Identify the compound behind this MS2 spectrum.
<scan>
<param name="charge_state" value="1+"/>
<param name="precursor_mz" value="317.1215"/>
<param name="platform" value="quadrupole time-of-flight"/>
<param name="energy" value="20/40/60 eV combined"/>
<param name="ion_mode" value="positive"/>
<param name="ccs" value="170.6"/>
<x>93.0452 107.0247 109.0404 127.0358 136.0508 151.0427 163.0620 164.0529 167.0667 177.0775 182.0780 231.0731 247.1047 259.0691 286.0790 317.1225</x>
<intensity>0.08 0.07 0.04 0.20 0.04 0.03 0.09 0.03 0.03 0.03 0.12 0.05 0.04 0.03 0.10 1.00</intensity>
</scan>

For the [M+H]+ case the neutral comes to 317.1215 - 1.0073 = 316.1142 Da.
55 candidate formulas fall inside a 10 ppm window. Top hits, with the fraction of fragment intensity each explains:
C11H20N6OS2 +0.7 ppm, 97%
C11H12N10O2 -0.8 ppm, 97%
C16H14F2N4O +2.1 ppm, 97%
Although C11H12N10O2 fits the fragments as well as C16H14F2N4O does, the formula is C16H14F2N4O (+2.1 ppm, RDBE 11).
What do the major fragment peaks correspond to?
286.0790 C15H10F2N3O+, loss of CH5N
182.0780 C10H10F2N+, loss of C6H5N3O
163.0620 C7H7N4O+, loss of C9H8F2
136.0508 C6H6N3O+, loss of C10H9F2N
127.0358 C7H5F2+, loss of C9H10N4O
These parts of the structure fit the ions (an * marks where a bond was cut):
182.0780 *N1CCC(c2c(F)cccc2F)C1
136.0508 *c1ncnc2onc(C)c12
127.0358 *C(*)c1c(F)cccc1F
Correct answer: Cc1noc2ncnc(N3CCC(c4c(F)cccc4F)C3)c12 with formula C16H14F2N4O
